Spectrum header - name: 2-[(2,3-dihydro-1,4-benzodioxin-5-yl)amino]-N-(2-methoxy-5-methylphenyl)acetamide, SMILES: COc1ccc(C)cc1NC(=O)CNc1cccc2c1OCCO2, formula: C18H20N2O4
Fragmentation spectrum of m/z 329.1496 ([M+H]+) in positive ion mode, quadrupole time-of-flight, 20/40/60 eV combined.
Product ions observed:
mass	abundance [%]	Annotation
81.0335	3	C5H5O+
109.0288	5	C6H5O2+
136.0398	16	C7H6NO2+
164.0712	100	C9H10NO2+
329.1495	2	C18H21N2O4+
